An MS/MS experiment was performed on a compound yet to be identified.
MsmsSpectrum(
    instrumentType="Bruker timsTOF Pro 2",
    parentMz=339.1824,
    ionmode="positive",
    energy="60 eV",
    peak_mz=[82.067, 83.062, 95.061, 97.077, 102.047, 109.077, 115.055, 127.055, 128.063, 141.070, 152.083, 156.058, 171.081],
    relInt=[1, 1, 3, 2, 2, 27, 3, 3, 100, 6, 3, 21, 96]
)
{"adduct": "[M+H]+", "formula": "C19H22N4O2", "smiles": "COc1ccc2cc(CNC(=O)NCCc3ccnn3C)ccc2c1"}
